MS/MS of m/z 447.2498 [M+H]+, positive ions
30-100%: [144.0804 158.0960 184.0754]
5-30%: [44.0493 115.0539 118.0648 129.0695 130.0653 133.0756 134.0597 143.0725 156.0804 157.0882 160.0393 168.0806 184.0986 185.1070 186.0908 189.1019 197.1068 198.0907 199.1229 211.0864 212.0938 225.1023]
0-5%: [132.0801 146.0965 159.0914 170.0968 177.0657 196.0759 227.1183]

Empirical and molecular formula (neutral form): C25H30N6O2
Which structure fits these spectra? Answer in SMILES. Cc1cc(C(=O)NC(C)C)ccc1NC(=O)c1nnn(-c2cccc3c2CCN(C)C3)c1C
Instrument: Orbitrap ID-X
Which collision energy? NCE 60%
